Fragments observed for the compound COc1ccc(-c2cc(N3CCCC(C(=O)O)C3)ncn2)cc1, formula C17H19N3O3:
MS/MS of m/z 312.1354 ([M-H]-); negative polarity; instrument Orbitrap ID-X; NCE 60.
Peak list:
[170.0483 (5) C10H6N2O- / 185.0595 (75) C10H7N3O- / 198.0674 (100) C11H8N3O- / 199.0755 (6) / 200.0831 (43) C11H10N3O- / 212.0832 (14) C12H10N3O- / 268.1462 (10) C16H18N3O-]
